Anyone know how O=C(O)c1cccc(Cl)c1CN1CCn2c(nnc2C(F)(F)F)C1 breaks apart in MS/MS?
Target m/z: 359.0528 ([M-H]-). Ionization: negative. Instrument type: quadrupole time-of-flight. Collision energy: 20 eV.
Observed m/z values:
       m/z   Relative
  125.0158         66
  149.0206          7
  150.0288         11
  162.0272          4
  184.0516          3
  189.0388         41
  289.0477          9
  315.0623        100
  359.0526         66
Collision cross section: 185.2
